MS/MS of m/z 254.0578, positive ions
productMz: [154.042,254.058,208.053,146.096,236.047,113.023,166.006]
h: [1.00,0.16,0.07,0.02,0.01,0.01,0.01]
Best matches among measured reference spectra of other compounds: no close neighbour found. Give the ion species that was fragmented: [M+H]+. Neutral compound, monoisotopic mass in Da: 253.0506. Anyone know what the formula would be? C12H12ClNO3. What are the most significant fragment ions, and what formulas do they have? 208.053 C11H11ClNO+, 154.042 C8H9ClN+. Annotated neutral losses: CH2O2 (formic acid (or H2O + CO)) to 208.053. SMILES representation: Cc1ccc(Cl)cc1N1CC(C(=O)O)CC1=O. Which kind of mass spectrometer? Orbitrap ID-X. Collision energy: 30% (normalized).
